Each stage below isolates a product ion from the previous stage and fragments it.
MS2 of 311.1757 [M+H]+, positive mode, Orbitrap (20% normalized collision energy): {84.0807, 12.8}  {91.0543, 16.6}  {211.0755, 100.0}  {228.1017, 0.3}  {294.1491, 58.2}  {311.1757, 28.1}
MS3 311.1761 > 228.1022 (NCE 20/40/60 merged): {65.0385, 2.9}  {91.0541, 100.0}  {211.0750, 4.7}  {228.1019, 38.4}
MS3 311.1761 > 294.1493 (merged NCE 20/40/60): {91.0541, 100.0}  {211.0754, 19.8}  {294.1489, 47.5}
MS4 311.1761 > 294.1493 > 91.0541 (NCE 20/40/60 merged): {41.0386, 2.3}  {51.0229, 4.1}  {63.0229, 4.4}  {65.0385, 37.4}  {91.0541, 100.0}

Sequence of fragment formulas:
C19H23N2O2+ -(C5H9N)-> C14H14NO2+
C19H23N2O2+ -(H3N)-> C19H20NO2+ -(C12H13NO2)-> C7H7+
{"formula": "C19H22N2O2", "smiles": "NC1(CNC(=O)c2ccc(OCc3ccccc3)cc2)CCC1"}
